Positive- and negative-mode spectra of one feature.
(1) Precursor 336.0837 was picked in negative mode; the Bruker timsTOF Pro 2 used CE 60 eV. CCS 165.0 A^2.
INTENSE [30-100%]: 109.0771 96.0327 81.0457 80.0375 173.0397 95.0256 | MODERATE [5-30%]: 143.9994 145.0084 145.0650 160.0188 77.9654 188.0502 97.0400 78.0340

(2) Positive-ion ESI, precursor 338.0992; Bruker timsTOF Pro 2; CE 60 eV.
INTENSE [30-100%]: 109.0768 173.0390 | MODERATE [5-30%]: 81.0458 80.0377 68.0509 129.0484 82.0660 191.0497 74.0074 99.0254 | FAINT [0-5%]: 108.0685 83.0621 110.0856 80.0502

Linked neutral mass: 337.0910 from 336.0837 as [M-H]-, 337.0919 from 338.0992 as [M+H]+
Formula	C12H17F2N3O4S
Fragments	from the [M+H]+ precursor, 129.0484 C5H9N2S+, 108.0685 C6H8N2+, 83.0621 C4H7N2+, 74.0074 C2H4NS+, 68.0509 C4H6N+
Smiles	CCn1cc(S(=O)(=O)N2CCC(F)(F)C(C(=O)O)C2)nc1C
